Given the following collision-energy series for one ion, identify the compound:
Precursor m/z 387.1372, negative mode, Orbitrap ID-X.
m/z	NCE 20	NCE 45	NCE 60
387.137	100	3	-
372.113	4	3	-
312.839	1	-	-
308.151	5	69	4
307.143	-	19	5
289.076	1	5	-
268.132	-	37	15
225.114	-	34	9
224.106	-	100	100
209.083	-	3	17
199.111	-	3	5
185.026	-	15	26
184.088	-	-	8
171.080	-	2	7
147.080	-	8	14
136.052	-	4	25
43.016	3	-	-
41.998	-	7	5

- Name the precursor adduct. [M-H]-
- Proposed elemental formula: C20H24N2O4S
- Molecular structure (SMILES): COc1c(C)cc(S(=O)(=O)Nc2ccc(CC(=O)NC3CC3)cc2)cc1C
